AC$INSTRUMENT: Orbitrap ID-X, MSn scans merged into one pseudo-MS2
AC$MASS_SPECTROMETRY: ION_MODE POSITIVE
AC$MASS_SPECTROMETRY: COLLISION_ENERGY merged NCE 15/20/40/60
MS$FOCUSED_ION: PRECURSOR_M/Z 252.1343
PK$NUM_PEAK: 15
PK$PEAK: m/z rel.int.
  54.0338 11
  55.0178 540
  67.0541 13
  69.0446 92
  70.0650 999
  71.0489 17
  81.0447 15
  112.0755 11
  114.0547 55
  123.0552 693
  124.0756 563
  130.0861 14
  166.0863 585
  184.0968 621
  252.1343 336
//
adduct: [M+H]+
neutral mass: 251.1270
candidate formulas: C12H17N3O3 (+0.1 ppm), C10H19F2N3S (+1.0 ppm), C9H18FN3O4 (-4.4 ppm); 4 CHNOPSFCl formulas within 5 ppm
formula: C12H17N3O3
precursor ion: C12H18N3O3+
diagnostic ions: 70.0650 = pyrrolinium (proline/pyrrolidine immonium)
smiles: O=C(O)CC1CCCN1C(=O)CCn1cccn1
